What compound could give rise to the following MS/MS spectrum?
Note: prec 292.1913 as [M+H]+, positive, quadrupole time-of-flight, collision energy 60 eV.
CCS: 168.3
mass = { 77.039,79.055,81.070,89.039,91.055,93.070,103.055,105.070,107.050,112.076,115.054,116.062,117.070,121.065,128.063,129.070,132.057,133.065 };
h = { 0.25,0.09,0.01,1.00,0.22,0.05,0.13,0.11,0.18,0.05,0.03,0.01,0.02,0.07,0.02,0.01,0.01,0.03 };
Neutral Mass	291.1834
Diagnostic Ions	91.055 = benzyl/tropylium; 77.039 = phenyl
Formula	C17H25NO3
Smiles	CC(Oc1cccc(CO)c1)C(=O)N1CC(C)(C)C1(C)C
